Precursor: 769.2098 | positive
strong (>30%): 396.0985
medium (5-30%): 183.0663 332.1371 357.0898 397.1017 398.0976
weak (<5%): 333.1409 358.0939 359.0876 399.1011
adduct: [2M+Na]+
formula: C18H19N3O4S
fragments: 396.0985 C18H19N3NaO4S+
name: 4-(N-methyl-1-acetyl-2,3-dihydro-1H-indole-6-sulfonamido)benzamide
smiles: CC(=O)N1CCc2ccc(S(=O)(=O)N(C)c3ccc(C(N)=O)cc3)cc21
instrument: Bruker timsTOF Pro 2
collision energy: 60 eV
ccs: 248.5
